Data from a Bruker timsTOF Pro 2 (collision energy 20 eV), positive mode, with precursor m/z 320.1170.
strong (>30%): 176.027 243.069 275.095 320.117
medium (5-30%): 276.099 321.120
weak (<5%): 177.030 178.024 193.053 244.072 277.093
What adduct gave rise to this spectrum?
[M+H]+
What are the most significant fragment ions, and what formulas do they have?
275.095 C15H16ClN2O+, 243.069 C14H12ClN2+, 176.027 C10H7ClN+
Label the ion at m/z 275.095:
C15H16ClN2O+
Write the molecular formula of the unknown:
C16H18ClN3O2
What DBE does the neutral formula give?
9
Enter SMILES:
COC1CC(C(N)=O)N(Cc2ccc(Cl)c3cccnc23)C1
